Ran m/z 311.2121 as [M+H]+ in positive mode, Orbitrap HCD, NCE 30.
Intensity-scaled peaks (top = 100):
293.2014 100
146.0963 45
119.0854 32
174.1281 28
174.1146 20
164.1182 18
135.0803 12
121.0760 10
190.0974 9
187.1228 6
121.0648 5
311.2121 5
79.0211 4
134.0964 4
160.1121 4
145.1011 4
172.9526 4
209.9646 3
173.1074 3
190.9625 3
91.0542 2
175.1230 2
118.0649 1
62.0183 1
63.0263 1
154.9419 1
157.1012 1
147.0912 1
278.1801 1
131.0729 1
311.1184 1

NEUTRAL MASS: 310.2045
PRECURSOR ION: C20H27N2O+
FRAGMENTS: 293.2014 C20H25N2+, 187.1228 C12H15N2+, 174.1281 C12H16N+, 174.1146 C11H14N2+, 146.0963 C10H12N+, 135.0803 C9H11O+, 121.0648 C8H9O+, 119.0854 C9H11+
NEUTRAL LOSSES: H2O (water) to 293.2014
FORMULA: C20H26N2O
RDBE: 9
GROUPS: alcohol; tertiary amine; aniline nitrogen; benzene ring; piperazine
SMILES: c1cc(C)ccc1C(O)CN1CCN(c2ccccc2C)CC1
NAME: 1-(4-METHYLPHENYL)-2-[4-(2-METHYLPHENYL)PIPERAZIN-1-YL]ETHAN-1-OL
